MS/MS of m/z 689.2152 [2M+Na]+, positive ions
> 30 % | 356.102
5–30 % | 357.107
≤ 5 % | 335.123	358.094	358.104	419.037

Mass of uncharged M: 333.1123. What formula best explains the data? C14H18F3N3OS. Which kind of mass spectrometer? Bruker timsTOF Pro 2. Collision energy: stepped 20/40/60 eV. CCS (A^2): 243.6.
